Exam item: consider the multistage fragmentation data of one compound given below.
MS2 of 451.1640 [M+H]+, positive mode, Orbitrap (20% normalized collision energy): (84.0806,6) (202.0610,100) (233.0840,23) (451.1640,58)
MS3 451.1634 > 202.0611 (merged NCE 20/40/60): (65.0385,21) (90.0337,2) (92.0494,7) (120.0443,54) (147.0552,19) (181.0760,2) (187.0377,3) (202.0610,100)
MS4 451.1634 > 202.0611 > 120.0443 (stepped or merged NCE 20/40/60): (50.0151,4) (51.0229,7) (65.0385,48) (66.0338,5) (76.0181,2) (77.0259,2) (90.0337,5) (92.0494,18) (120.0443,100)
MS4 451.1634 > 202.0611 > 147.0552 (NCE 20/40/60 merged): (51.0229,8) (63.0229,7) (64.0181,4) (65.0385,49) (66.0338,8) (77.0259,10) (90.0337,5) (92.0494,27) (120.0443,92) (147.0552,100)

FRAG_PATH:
C23H24ClN6O2+ -(C13H16ClN3)-> C10H8N3O2+ -(C3H2N2O)-> C7H6NO+
C23H24ClN6O2+ -(C13H16ClN3)-> C10H8N3O2+ -(C2HNO)-> C8H7N2O+
Composition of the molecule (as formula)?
C23H23ClN6O2
Compound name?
Nemorexant
Suggested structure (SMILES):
COc1ccc(-n2nccn2)c(C(=O)N2CCCC2(C)c2nc3c(C)c(Cl)ccc3[nH]2)c1
